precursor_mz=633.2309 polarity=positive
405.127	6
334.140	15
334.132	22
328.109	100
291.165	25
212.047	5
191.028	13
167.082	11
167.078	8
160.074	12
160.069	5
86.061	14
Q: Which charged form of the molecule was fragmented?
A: [2M+Na]+
Q: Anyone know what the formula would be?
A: C15H19N3O2S
Q: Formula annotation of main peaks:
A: 160.074 C8H11NNaO+, 86.061 C4H8NO+
Q: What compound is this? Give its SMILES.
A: CCc1cnc(CNC(=O)NCCc2ccc(O)cc2)s1
Q: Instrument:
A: Bruker timsTOF Pro 2
Q: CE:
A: 60 eV
Q: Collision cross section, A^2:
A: 241.5
